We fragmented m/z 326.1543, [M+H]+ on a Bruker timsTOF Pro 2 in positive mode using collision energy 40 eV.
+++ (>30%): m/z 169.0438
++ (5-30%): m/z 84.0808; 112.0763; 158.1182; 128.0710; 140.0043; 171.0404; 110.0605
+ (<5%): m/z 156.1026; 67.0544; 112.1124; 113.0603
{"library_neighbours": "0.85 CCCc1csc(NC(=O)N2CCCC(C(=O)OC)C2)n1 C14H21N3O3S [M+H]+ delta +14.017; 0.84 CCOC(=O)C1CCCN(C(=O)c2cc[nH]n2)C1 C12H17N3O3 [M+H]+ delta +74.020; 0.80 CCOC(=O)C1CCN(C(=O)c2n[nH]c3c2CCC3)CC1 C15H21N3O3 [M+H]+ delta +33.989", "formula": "C15H23N3O3S", "fragments": "169.0438 C7H9N2OS+; 158.1182 C8H16NO2+; 128.0710 C6H10NO2+; 112.0763 C6H10NO+; 84.0808 C5H10N+", "smiles": "CCCc1csc(NC(=O)N2CCC(C(=O)OCC)CC2)n1"}
